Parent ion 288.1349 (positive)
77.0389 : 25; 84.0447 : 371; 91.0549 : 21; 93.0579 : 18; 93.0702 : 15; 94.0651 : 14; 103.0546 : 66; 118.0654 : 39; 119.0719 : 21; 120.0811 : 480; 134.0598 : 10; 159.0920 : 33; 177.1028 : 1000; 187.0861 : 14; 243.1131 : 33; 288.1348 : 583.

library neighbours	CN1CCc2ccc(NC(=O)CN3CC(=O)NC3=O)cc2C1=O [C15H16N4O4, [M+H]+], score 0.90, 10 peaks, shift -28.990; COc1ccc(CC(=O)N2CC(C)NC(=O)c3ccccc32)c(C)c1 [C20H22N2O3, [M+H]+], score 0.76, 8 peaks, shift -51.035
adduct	[M+H]+
candidate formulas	C9H23Cl2N5O (-1.2 ppm), C15H17N3O3 (+2.2 ppm), C12H24ClF2NS (-3.4 ppm); 28 CHNOPSFCl formulas within 10 ppm
formula	C15H17N3O3
fragments	177.1028 C10H13N2O+; 120.0811 C8H10N+; 84.0447 C4H6NO+
smiles	CN1CCc2ccc(NC(=O)C3CCC(=O)N3)cc2C1=O
instrument	Bruker timsTOF Pro 2
collision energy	20/40/60 eV combined
ccs	162.6
